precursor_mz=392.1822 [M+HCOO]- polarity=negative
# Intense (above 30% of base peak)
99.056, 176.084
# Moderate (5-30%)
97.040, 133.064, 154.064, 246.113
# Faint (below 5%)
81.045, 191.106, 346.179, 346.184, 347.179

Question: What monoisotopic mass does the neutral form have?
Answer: 347.1845
Question: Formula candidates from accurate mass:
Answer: C13H26ClN7O2 (+1.0 ppm), C18H25N3O4 (-1.5 ppm), C18H31ClFNS (-2.8 ppm), C18H28ClF2NO (+3.6 ppm), C16H30FN3S2 (-7.3 ppm); 34 CHNOPSFCl formulas within 10 ppm
Question: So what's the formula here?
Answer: C18H25N3O4
Question: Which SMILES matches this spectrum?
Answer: COc1ccc(C2(CNC(=O)N3CCNC(=O)C3)CCOCC2)cc1
Question: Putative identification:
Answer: N-{[4-(4-methoxyphenyl)oxan-4-yl]methyl}-3-oxopiperazine-1-carboxamide
Question: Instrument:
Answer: Bruker timsTOF Pro 2
Question: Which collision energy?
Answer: 40 eV
Question: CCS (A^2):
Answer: 190.9
